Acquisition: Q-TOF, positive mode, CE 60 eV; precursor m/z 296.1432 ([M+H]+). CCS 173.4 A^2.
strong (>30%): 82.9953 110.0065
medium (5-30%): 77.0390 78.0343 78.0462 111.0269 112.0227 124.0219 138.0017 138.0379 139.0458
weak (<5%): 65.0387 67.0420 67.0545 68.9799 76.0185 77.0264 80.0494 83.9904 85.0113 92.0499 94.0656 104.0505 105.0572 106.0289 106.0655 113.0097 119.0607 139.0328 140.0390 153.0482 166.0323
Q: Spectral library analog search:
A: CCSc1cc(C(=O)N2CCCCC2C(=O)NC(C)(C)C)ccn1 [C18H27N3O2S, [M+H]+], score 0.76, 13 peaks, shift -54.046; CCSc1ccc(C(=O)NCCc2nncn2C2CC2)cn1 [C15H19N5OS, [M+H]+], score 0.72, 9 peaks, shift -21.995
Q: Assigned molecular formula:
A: C14H21N3O2S
Q: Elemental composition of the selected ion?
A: C14H22N3O2S+
Q: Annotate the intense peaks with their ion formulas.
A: 139.0458 C7H9NS+, 138.0379 C7H8NS+, 138.0017 C6H4NOS+, 110.0065 C5H4NS+, 78.0343 C5H4N+
Q: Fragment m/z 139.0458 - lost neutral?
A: C7H13N2O2
Q: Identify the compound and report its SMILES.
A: CCCNC(=O)CN(C)C(=O)c1ccnc(SCC)c1
Q: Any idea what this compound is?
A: 2-{1-[2-(ethylsulfanyl)pyridin-4-yl]-N-methylformamido}-N-propylacetamide
